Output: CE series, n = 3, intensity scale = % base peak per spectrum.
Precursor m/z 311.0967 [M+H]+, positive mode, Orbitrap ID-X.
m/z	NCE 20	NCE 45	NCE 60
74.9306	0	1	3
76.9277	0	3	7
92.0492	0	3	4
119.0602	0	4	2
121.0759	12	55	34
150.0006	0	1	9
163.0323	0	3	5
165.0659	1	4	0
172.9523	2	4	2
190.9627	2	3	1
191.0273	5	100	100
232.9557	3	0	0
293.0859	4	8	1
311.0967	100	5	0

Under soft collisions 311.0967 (C16H15N4OS+) leads; under hard collisions 191.0273 (C9H7N2OS+) leads.
1. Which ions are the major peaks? 191.0273 C9H7N2OS+; 121.0759 C7H9N2+
2. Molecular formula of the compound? C16H14N4OS
3. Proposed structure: Cc1nc2cc(NC(=O)c3cc4c(nn3)CCC4)ccc2s1
